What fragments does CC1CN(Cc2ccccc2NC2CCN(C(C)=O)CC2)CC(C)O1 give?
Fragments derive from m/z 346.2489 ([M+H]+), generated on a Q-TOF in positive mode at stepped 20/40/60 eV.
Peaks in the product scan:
(346.249 5) C20H32N3O2+,(231.150 62) C14H19N2O+,
(172.113 100) C12H14N+,(157.089 13) C11H11N+,
(156.081 7) C11H10N+,(146.097 47) C10H12N+,
(144.082 11) C10H10N+,(131.074 19) C9H9N+,
(130.066 19) C9H8N+,(106.066 5) C7H8N+
